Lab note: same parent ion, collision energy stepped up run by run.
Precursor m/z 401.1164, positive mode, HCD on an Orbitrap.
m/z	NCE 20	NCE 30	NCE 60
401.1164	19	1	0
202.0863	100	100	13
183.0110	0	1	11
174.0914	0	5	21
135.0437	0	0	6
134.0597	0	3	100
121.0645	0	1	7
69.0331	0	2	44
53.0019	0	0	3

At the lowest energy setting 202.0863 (C12H12NO2+) is the base peak; at the highest, 134.0597 (C8H8NO+) is.
1. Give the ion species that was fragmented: [M+H]+
2. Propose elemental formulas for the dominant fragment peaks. 202.0863 C12H12NO2+, 183.0110 C8H7O3S+, 174.0914 C11H12NO+, 134.0597 C8H8NO+
3. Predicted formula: C20H20N2O5S
4. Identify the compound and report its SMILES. COc1ccc(-c2nc(CCNC(=O)c3cccc(S(C)(=O)=O)c3)co2)cc1
